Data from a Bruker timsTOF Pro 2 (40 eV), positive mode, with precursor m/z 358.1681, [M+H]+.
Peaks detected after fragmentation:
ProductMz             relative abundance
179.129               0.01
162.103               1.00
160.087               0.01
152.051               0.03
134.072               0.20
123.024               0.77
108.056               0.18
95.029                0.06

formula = C18H20FN5O2
rdbe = 11
smiles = O=C(CNC(=O)c1ccc(F)cc1)NC1CCCN(c2ncccn2)C1
name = 2-[(4-fluorophenyl)formamido]-N-[1-(pyrimidin-2-yl)piperidin-3-yl]acetamide
